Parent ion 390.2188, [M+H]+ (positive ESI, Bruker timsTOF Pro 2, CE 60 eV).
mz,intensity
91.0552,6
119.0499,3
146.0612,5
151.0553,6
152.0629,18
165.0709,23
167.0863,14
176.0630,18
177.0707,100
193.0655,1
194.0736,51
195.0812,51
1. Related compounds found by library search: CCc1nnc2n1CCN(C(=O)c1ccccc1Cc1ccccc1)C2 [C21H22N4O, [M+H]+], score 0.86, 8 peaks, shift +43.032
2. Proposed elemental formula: C24H27N3O2
3. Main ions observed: 195.0812 C14H11O+; 177.0707 C14H9+; 176.0630 C14H8+; 167.0863 C13H11+; 165.0709 C13H9+
4. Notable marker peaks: 91.0552 = benzyl/tropylium
5. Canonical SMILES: O=C(c1ccccc1Cc1ccccc1)N1CCC(c2ccnn2CCO)CC1
6. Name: 2-{5-[1-(2-benzylbenzoyl)piperidin-4-yl]-1H-pyrazol-1-yl}ethan-1-ol
